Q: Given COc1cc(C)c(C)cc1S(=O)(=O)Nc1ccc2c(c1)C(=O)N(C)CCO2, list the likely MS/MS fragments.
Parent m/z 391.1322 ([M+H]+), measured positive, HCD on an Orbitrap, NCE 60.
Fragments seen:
55.041 8 C3H5N+
58.065 4 C3H8N+
79.054 6 C6H7+
93.057 5 C6H7N+
105.070 11 C8H9+
106.065 5 C7H8N+
107.072 4 C7H9N+
120.044 22 C7H6NO+
121.052 12 C7H7NO+
123.080 5 C8H11O+
133.076 4 C8H9N2+
134.023 4 C7H4NO2+
135.031 17 C7H5NO2+
135.068 61 C8H9NO+
148.099 5 C9H12N2+
149.047 48 C8H7NO2+
152.034 15
153.042 24
191.081 7 C10H11N2O2+
192.089 100 C10H12N2O2+
